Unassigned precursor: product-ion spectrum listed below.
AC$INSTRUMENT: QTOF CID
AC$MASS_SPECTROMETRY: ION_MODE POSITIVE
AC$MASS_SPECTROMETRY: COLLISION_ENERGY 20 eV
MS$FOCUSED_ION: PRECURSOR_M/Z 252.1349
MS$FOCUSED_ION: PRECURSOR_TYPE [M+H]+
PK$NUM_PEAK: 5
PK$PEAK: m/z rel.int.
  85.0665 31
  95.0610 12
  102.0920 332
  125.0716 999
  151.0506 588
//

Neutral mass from [M+H]+: 252.1349 - 1.0073 = 251.1276 Da.
How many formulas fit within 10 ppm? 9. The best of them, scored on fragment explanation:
C12H17N3O3 +2.5 ppm, 100%
C10H22NO4P -4.1 ppm, 70%
C7H18ClN7O +5.9 ppm, 48%
C10H14FN7 -7.4 ppm, 68%
Scoring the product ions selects C12H17N3O3 (mass error +2.5 ppm, RDBE 6).
Fragment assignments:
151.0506 C7H7N2O2+, loss of C5H11NO
125.0716 C6H9N2O+, loss of C6H9NO2
102.0920 C5H12NO+, loss of C7H6N2O2
85.0665 C5H9O+, loss of C7H9N3O2
Candidate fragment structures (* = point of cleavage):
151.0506 *C(=O)Nc1cccn(C)c1=O
125.0716 *Nc1cccn(C)c1=O
102.0920 *NCC1CCCO1
85.0665 *CC1CCCO1
The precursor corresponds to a C12H17N3O3 species with structure Cn1cccc(NC(=O)NCC2CCCO2)c1=O.
